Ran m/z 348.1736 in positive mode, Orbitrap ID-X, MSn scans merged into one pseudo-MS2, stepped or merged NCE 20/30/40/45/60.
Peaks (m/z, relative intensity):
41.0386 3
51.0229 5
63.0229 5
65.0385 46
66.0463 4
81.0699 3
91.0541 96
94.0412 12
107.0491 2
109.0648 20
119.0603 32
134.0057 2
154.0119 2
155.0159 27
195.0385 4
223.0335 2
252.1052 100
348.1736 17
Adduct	[M+H]+
Neutral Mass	347.1667
Candidate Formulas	C18H25N3O2S (-1.2 ppm), C20H26ClNO2 (+3.2 ppm), C19H26NO3P (+3.7 ppm), C15H26FN3O3S (-4.5 ppm); 26 CHNOPSFCl formulas within 5 ppm
Formula	C18H25N3O2S
Fragments	252.1052 C13H18NO2S+; 91.0541 C7H7+; 65.0385 C5H5+
Smiles	CCc1nccn1CC1CCN(S(=O)(=O)c2ccc(C)cc2)CC1
